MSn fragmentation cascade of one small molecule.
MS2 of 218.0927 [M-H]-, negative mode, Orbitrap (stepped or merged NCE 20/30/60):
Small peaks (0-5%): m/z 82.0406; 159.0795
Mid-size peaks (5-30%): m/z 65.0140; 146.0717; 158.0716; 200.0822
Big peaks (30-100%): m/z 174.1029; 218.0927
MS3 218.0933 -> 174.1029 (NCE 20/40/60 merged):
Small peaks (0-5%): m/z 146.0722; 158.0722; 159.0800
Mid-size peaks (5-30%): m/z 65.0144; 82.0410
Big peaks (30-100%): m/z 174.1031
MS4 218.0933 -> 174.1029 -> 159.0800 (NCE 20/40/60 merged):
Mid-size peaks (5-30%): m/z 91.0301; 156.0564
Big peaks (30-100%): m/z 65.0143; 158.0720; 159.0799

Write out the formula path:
C11H12N3O2- -(CO2)-> C10H12N3- -(CH3)-> C9H9N3-
{"formula": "C11H13N3O2", "smiles": "Cc1nc2ccnn2c(C)c1CCC(=O)O"}
